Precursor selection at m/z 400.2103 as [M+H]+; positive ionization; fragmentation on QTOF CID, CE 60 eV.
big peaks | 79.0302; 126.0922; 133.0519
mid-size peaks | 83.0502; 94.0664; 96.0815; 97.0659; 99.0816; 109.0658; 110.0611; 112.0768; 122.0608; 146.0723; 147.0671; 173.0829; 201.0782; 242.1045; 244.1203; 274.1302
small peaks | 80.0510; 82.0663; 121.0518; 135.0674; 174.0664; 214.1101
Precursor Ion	C19H26N7O3+
Formula	C19H25N7O3
Rdbe	11
Groups	methoxy, tertiary amine, piperidine
Name	2-(5-{1-[(3-tert-butyl-1,2,4-oxadiazol-5-yl)methyl]-4-methoxypiperidin-4-yl}-1,2,4-oxadiazol-3-yl)pyrazine
Smiles	COC1(c2nc(-c3cnccn3)no2)CCN(Cc2nc(C(C)(C)C)no2)CC1
